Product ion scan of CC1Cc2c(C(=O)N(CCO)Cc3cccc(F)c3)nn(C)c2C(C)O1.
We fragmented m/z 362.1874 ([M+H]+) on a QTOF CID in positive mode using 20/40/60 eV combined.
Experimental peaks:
mz,intensity
362.1880,30
344.1765,3
318.1615,2
275.1563,11
257.1090,2
252.1335,2
236.1398,7
193.0981,100
191.0818,4
152.0878,39
149.0716,77
109.0451,50
94.0653,3
83.0291,3
80.0496,2
